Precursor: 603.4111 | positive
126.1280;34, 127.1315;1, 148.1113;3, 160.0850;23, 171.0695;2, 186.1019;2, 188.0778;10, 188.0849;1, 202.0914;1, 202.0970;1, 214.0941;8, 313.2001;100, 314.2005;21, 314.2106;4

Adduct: [2M+Na]+
Formula: C16H26N4O
Fragments: 313.2001 C16H26N4NaO+, 214.0941 C10H13N3NaO+, 188.0778 C8H11N3NaO+, 160.0850 C7H11N3Na+, 126.1280 C8H16N+
Groups: amide, tertiary amine, pyrazole
Smiles: Cc1c(C2CC2)n[nH]c1NC(=O)C(C)N1CCCCCC1
Name: 2-(azepan-1-yl)-N-(3-cyclopropyl-4-methyl-1H-pyrazol-5-yl)propanamide
Instrument: Bruker timsTOF Pro 2
Collision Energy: 60 eV
Ccs: 263.6
